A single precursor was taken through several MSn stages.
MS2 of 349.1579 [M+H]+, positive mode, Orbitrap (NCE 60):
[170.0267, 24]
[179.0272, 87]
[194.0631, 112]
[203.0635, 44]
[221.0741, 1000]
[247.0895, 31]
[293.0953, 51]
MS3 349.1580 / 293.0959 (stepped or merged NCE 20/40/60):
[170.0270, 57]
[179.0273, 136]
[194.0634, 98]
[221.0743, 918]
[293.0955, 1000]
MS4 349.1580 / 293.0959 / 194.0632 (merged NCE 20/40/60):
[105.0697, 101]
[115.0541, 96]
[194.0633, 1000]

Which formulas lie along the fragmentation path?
C18H25N2O3S+, minus C4H8 gives C14H17N2O3S+
FORMULA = C18H24N2O3S
SMILES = CCCCOC(=O)C(C)n1cnc2sc3c(c2c1=O)CCC(C)C3
NAME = butyl 2-(7-methyl-4-oxo-5,6,7,8-tetrahydro[1]benzothieno[2,3-d]pyrimidin-3(4H)-yl)propanoate
